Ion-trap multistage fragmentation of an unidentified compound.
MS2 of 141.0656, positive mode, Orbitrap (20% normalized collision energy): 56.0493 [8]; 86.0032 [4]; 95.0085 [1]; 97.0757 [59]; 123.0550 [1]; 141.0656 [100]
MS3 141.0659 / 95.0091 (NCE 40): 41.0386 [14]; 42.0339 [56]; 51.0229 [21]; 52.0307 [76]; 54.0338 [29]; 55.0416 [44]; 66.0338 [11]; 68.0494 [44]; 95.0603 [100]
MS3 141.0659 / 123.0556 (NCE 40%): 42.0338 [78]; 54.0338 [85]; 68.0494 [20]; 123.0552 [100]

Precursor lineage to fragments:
C6H9N2O2+, minus H2O gives C6H7N2O+
Name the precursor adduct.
[M+H]+
Give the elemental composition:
C6H8N2O2
Propose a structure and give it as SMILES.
Cc1n[nH]c(C)c1C(=O)O
